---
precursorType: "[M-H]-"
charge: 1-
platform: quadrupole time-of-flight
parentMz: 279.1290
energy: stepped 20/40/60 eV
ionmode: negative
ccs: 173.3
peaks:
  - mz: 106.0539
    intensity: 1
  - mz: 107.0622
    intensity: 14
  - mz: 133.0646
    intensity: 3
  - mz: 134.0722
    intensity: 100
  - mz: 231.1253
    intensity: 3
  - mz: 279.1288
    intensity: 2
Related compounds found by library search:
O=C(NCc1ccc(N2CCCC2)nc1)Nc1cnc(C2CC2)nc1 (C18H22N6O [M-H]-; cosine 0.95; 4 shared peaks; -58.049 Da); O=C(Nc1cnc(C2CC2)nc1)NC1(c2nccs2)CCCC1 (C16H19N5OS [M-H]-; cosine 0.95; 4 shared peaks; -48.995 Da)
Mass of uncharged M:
280.1358
Formulas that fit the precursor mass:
C14H26Cl2O (+0.7 ppm), C13H20N4OS (+1.8 ppm), C10H21FN4O2S (-2.3 ppm); 18 CHNOPSFCl formulas within 10 ppm
Neutral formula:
C13H20N4OS
Best-matching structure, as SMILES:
CCC(CSC)NC(=O)Nc1cnc(C2CC2)nc1
